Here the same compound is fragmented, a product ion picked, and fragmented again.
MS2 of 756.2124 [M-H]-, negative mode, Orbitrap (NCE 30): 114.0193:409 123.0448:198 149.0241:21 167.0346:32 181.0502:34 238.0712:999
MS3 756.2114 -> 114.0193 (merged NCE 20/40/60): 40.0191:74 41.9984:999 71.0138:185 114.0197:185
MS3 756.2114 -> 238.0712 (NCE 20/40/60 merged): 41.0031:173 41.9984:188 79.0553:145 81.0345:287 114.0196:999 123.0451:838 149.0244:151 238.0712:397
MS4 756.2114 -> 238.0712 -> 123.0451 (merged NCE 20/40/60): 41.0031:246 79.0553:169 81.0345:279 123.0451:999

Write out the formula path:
C36H38NO17- -(C32H34O14)-> C4H4NO3-
C36H38NO17- -(C25H26O12)-> C11H12NO5- -(C4H5NO3)-> C7H7O2-
FORMULA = C36H39NO17
SMILES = C(=O)(NC(C)C(=O)O)c1c(C)cc(OC(=O)c2c(C)cc(OC(=O)c3c(C)cc(OC)cc3O)cc2OC2OC(CO)C(O)C(O)C2OC(C)=O)cc1O
NAME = Amidepsine I
